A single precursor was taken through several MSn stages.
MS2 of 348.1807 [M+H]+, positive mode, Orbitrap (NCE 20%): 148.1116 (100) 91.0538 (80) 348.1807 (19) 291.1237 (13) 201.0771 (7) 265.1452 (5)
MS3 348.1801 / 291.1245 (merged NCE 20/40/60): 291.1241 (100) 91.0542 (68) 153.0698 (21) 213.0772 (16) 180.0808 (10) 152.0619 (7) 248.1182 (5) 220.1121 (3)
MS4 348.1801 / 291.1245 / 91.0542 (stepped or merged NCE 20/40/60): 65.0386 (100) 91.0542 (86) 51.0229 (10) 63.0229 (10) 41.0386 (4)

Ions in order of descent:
C20H22N5O+, minus C3H7N gives C17H15N4O+, minus C10H8N4O gives C7H7+
- What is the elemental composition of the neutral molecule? C20H21N5O
- Compound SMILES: O=C(NCc1ccnc(-n2cccn2)c1)N(Cc1ccccc1)C1CC1
